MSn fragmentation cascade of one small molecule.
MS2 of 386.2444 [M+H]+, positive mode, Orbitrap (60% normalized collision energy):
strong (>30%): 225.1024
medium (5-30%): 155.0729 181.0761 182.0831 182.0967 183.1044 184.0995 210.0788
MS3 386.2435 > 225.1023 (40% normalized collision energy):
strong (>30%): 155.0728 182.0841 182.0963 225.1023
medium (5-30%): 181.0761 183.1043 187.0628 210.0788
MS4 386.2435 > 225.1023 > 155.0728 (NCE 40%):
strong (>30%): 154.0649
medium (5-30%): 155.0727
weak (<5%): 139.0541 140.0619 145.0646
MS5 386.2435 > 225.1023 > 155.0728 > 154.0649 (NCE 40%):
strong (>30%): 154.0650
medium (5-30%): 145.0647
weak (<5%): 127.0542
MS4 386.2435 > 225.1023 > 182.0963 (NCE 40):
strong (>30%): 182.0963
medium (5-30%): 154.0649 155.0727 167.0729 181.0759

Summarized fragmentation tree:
C22H32N3O3+ -(C8H19NO2)-> C14H13N2O+ -(C3H4NO)-> C11H9N+ -(H)-> C11H8N+
C22H32N3O3+ -(C8H19NO2)-> C14H13N2O+ -(CHNO)-> C13H12N+
1. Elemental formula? C22H31N3O3
2. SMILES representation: CC(NC(=O)NC(CO)CC(O)C(C)(C)C)c1ccc(-c2ccncc2)cc1
